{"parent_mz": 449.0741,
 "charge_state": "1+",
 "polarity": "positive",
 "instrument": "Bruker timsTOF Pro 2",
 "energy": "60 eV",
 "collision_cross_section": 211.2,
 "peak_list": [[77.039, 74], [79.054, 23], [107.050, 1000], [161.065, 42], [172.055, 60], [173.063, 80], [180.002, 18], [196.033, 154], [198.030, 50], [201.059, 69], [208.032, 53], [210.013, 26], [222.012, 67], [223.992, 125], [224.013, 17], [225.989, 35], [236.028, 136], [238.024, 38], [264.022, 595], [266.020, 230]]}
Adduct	[M+H]+
Formula	C21H18ClFN2O4S
Smiles	c1c(C(=O)NCc2ccc(S(C)(=O)=O)cc2)c(=O)c2cc(F)c(Cl)cc2n1C1CC1
